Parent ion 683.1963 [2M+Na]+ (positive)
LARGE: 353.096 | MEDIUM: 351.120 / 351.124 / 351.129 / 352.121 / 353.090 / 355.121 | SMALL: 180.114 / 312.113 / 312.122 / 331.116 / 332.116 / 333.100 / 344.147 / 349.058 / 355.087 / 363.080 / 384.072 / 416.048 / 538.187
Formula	C17H18N2O3S
Instrument	Bruker timsTOF Pro 2
Collision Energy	40 eV
Ccs	250.7
